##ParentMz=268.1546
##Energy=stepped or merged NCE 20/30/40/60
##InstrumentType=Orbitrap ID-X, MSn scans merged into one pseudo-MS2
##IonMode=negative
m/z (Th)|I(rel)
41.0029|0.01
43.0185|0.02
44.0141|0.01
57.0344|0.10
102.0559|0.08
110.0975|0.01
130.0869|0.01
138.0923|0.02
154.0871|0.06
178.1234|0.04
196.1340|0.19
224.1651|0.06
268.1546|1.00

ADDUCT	[M-H]-
CANDIDATE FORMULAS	C8H24N5O3P (+0.7 ppm), C15H24FNS (+2.0 ppm), C12H25F2NOS (-2.3 ppm), C7H20FN7O3 (+2.6 ppm), C14H23NO4 (-3.1 ppm); 6 CHNOPSFCl formulas within 5 ppm
FORMULA	C14H23NO4
SMILES	CCOC(CC)C(=O)N1CCC2(CC1)CC2C(=O)O
